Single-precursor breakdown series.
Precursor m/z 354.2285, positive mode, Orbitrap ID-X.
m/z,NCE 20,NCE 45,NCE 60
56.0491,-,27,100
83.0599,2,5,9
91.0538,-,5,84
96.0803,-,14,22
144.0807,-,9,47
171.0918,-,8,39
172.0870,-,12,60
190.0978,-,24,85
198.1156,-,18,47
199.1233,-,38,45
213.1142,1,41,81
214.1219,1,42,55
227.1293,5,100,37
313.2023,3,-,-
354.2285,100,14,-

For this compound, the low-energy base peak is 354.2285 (C20H28N5O+) and the high-energy base peak is 56.0491 (C3H6N+).
ADDUCT: [M+H]+
FORMULA: C20H27N5O
SMILES: CC1CCCCN1C(=O)CN1CCn2c(Cc3ccccc3)nnc2C1
